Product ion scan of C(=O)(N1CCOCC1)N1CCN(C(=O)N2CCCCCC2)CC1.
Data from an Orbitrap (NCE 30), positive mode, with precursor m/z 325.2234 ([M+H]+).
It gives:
	55.0541: 5
	83.0852: 7
	98.0962: 5
	114.0548: 2
	126.0910: 100
	238.1550: 3
	325.2237: 5
